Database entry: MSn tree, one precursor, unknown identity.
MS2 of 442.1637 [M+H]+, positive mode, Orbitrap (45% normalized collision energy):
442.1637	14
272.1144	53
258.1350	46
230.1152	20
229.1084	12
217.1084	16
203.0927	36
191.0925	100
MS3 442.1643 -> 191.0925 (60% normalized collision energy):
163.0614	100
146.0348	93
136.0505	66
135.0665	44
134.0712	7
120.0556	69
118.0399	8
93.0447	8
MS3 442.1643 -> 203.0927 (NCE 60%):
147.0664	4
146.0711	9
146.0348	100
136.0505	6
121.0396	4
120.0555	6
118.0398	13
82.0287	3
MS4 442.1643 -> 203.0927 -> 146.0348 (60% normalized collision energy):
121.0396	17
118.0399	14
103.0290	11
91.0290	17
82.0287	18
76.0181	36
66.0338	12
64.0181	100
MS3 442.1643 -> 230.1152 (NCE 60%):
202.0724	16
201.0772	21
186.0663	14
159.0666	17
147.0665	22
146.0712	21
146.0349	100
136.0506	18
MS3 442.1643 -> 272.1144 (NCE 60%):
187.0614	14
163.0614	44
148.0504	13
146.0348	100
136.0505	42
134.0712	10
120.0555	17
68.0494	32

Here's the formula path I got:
C22H25ClN5O3+ -(C13H14ClNO2)-> C9H11N4O+
C22H25ClN5O3+ -(C12H14ClNO2)-> C10H11N4O+ -(C3H7N)-> C7H4N3O+
C22H25ClN5O3+ -(C9H11ClO)-> C13H14N5O2+
Molecular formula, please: C22H24ClN5O3. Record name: 2-{4-[2-(4-CHLORO-2-METHYLPHENOXY)ACETYL]PIPERAZIN-1-YL}-4-ETHYL-3H,4H-PYRIDO[3,4-B]PYRAZIN-3-ONE. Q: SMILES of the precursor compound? CCn1c(=O)c(N2CCN(C(=O)COc3ccc(Cl)cc3C)CC2)nc2ccncc21.
